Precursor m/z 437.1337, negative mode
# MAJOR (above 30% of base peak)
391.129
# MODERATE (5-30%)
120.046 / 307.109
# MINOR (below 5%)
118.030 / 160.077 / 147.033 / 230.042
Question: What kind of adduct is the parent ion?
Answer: [M+HCOO]-
Question: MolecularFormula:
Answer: C20H19F3N2O3
Question: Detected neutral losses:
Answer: CH2O2 (formic acid from the adduct) to 391.129
Question: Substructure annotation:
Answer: amide, lactam, benzene ring, trifluoromethyl
Question: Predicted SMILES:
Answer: C1CC(=O)N(c2cccc(C(=O)NCc3ccc(OCC(F)(F)F)cc3)c2)C1
Question: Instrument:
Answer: Bruker timsTOF Pro 2
Question: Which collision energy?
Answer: 20/40/60 eV combined
Question: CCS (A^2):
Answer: 208.0
